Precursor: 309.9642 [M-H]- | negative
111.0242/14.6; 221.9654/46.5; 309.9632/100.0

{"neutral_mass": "310.9728", "formula": "C11H10BrN3OS", "smiles": "c1(Br)cccc(C=NNC2=NC(=O)C(C)S2)c1", "instrument": "Orbitrap ID-X", "collision_energy": "20% (normalized)"}
